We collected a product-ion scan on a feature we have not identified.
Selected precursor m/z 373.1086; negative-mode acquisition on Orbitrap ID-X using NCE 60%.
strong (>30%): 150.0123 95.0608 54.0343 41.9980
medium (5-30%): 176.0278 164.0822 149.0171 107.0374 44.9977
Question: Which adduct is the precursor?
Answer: [M+HCOO]-
Question: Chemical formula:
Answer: C15H16N6OS
Question: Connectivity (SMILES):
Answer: Cc1cc(C(=O)NC2CN(c3ncnc4ccsc34)C2)n(C)n1
